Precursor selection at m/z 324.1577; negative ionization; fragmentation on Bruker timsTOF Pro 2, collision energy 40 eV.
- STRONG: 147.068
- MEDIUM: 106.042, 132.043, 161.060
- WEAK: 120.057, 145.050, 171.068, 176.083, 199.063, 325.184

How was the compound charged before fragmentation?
[M-H]-
What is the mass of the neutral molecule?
325.1651
Molecular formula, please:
C16H19N7O
Groups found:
lactam; pyrazole
SMILES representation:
Cc1cc2c(NC3CC(=O)N(C)C3c3ccnn3C)nccn2n1
Can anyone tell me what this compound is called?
(4R,5R)-1-methyl-5-(1-methyl-1H-pyrazol-5-yl)-4-({2-methylpyrazolo[1,5-a]pyrazin-4-yl}amino)pyrrolidin-2-one
